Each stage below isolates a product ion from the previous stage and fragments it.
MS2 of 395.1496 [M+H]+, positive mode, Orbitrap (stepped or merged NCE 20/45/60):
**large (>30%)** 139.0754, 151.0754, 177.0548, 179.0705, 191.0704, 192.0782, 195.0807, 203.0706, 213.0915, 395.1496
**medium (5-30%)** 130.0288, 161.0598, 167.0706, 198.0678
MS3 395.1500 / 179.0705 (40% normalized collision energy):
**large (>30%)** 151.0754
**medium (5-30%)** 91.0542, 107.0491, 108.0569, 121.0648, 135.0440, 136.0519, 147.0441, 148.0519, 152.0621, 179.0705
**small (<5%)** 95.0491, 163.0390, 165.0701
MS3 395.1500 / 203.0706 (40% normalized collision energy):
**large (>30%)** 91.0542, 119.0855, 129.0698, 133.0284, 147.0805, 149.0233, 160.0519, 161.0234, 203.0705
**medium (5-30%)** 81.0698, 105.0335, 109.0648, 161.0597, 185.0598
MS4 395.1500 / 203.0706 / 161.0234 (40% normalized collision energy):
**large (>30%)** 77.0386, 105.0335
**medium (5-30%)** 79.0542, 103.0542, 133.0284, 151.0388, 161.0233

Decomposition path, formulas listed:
C23H23O6+, minus C13H12O3 gives C10H11O3+
C23H23O6+, minus C11H12O3 gives C12H11O3+, minus C3H6 gives C9H5O3+
formula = C23H22O6
class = Isoflavonoids / Rotenoids
smiles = COc1cc2c(cc1OC)C1C(=O)c3ccc4c(c3OC1CO2)C=CC(C)(C)O4
name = Deguelin
main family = Fabaceae
